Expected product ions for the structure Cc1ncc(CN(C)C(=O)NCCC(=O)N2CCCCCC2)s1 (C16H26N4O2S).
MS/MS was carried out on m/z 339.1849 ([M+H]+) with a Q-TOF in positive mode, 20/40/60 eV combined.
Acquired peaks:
83.0861:21 98.0970:38 100.0222:112 100.1127:212 112.0220:373 126.0921:84 143.0642:391 154.1234:285 155.0282:26 171.1497:37 197.1290:999 228.1715:22 240.0806:56 282.1642:51 339.1856:79
CCS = 182.6
